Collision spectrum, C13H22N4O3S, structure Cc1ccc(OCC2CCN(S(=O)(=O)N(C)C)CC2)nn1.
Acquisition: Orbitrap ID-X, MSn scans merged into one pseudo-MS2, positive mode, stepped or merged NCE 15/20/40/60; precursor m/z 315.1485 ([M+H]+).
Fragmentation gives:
42.0338 = 2.9 | 44.0494 = 14.1 | 55.0416 = 3.7 | 96.0806 = 2.2 | 97.0885 = 4.9 | 98.0962 = 2.8 | 108.0112 = 48.3 | 205.1005 = 100.0
